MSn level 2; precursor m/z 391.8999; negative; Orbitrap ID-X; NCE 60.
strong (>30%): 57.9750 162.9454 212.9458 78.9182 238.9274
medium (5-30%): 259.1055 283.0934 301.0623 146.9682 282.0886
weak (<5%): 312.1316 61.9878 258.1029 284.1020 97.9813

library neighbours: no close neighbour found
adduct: [M-H]-
neutral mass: 392.9075
formula: C11H9BrFN3OS3
fragments: 78.9182 Br-, 57.9750 CNS-
groups: amide; thioether; benzene ring; aryl fluoride; aryl bromide
smiles: CSc1nsc(SCC(=O)Nc2ccc(Br)cc2F)n1
